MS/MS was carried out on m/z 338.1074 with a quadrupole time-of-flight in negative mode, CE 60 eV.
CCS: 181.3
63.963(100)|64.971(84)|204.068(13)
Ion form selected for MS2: [M-H]-
What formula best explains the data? C16H21NO5S
Fragmentation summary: 204.068 C8H14NO3S-, 64.971 HO2S-, 63.963 O2S-
Structure, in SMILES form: Cc1ccc(S(=O)(=O)N2CCOC(C)(C3CC3)C2)cc1C(=O)O
